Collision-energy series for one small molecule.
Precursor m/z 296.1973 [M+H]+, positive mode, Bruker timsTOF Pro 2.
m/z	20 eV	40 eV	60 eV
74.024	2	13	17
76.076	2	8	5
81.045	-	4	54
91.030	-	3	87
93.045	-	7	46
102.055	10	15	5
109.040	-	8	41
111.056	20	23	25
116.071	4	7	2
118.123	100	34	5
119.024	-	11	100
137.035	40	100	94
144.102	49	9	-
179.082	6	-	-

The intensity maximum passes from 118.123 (C6H16NO+) at low energy to 119.024 (C6H3N2O+) at high energy.
fragments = 144.102 C7H14NO2+, 137.035 C6H5N2O2+, 119.024 C6H3N2O+, 118.123 C6H16NO+, 111.056 C5H7N2O+, 109.040 C5H5N2O+, 102.055 C4H8NO2+, 93.045 C5H5N2+
formula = C15H25N3O3
smiles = CC(C)Oc1ncccc1NC(=O)N(CCCO)C(C)C
name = 3-(3-hydroxypropyl)-3-(propan-2-yl)-1-[2-(propan-2-yloxy)pyridin-3-yl]urea
